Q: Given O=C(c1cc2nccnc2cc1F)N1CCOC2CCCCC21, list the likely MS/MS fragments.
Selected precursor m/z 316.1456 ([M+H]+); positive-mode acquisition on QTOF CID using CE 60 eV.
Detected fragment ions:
Low abundance (≤ 5 %): m/z 96.025 155.037 174.047 [C9H5FN3+]
Less abundant (5–30 %): m/z 100.019 127.030 154.041
Abundant (> 30 %): m/z 120.025 147.036 [C8H4FN2+] 175.031 [C9H4FN2O+]
Collision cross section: 171.5
